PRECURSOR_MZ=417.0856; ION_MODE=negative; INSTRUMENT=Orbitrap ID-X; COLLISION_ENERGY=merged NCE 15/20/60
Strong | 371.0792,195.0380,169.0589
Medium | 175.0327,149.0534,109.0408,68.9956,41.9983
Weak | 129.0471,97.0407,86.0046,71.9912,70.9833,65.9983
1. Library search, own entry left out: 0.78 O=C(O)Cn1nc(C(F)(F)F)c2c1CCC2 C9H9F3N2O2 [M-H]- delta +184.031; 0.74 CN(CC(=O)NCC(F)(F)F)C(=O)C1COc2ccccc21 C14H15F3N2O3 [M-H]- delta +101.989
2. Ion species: [M+HCOO]-
3. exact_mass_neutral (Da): 372.0868
4. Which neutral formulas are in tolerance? C9H15ClF2N8O4 (+0.3 ppm), C10H18F6N4S2 (-0.8 ppm), C15H15F3N4O2S (+1.7 ppm), C12H17ClN8O2S (-2.6 ppm), C8H20Cl2F2N6O4 (-4.6 ppm); 72 CHNOPSFCl formulas within 5 ppm
5. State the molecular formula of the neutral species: C15H15F3N4O2S
6. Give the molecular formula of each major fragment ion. 371.0792 C15H14F3N4O2S-; 175.0327 C6H5F2N2O2-; 169.0589 C5H8F3N2O-; 149.0534 C5H7F2N2O-; 68.9956 CF3-
7. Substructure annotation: amide, urea, benzene ring, trifluoromethyl
8. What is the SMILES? CC(NC(=O)Nc1csnc1-c1ccccc1)C(=O)NCC(F)(F)F
9. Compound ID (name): 2-{[(3-phenyl-1,2-thiazol-4-yl)carbamoyl]amino}-N-(2,2,2-trifluoroethyl)propanamide
